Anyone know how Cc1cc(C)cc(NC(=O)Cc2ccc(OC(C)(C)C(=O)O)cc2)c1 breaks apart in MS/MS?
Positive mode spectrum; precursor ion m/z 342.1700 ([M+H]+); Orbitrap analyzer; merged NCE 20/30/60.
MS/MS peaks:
59.049[7] C3H7O+,
87.044[5] C4H7O2+,
107.049[35] C7H7O+,
107.073[27] C7H9N+,
122.096[100] C8H12N+,
256.133[65] C16H18NO2+,
296.165[15] C19H22NO2+,
342.170[16] C20H24NO4+
